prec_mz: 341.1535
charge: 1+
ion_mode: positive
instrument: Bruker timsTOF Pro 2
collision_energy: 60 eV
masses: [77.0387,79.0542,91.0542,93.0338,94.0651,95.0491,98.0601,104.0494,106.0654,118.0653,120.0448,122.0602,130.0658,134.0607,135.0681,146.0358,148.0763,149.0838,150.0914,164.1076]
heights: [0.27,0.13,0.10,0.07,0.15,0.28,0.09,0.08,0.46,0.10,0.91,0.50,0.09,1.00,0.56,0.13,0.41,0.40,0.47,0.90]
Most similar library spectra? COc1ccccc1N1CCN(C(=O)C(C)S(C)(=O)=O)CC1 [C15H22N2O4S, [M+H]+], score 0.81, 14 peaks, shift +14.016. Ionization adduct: [M+H]+. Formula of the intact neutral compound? C16H24N2O4S. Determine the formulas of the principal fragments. 164.1076 C10H14NO+, 150.0914 C9H12NO+, 148.0763 C9H10NO+, 135.0681 C8H9NO+, 134.0607 C8H8NO+, 122.0602 C7H8NO+, 120.0448 C7H6NO+, 106.0654 C7H8N+. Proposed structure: CCOc1ccccc1N1CCN(C(=O)C(C)S(C)(=O)=O)CC1.
